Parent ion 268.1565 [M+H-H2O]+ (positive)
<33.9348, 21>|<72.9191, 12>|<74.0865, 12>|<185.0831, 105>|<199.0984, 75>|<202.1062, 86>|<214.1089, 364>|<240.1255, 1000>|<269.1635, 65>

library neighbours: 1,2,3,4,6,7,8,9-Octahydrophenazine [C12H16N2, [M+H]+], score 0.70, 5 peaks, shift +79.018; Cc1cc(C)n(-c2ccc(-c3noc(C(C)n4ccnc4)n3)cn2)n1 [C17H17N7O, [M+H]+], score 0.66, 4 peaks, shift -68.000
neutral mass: 285.1590
candidate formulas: C12H20FN5O2 (-1.1 ppm), C15H19N5O (+2.9 ppm), C11H24FNO6 (+3.6 ppm), C15H27NS2 (+4.5 ppm); 14 CHNOPSFCl formulas within 10 ppm
formula: C15H19N5O
neutral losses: C2H4 (ethylene) to 240.1255
smiles: c1(N2CCCC(O)C2)ncc(-c2cnc(N)cc2C)cn1
instrument: Bruker timsTOF Pro 2
collision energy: 40 eV
